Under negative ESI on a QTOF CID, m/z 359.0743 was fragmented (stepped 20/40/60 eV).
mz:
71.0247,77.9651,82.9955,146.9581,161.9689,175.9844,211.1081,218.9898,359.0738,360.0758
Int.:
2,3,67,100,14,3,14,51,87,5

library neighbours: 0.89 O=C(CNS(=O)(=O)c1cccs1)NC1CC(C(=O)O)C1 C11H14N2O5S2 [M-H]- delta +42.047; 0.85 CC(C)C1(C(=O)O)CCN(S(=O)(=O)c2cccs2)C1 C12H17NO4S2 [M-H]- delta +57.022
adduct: [M-H]-
candidate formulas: C14H20N2O5S2 (+0.6 ppm), C14H15ClF6N2 (-3.4 ppm), C14H15ClF2N4O3 (+4.2 ppm), C8H13F4N8O2P (-5.4 ppm), C19H18Cl2N2O (+5.4 ppm); 133 CHNOPSFCl formulas within 10 ppm
formula: C14H20N2O5S2
fragments: 218.9898 C6H7N2O3S2-, 146.9581 C4H3O2S2-, 82.9955 C4H3S-
rdbe: 6
smiles: O=C(O)CC1(NC(=O)CNS(=O)(=O)c2cccs2)CCCCC1
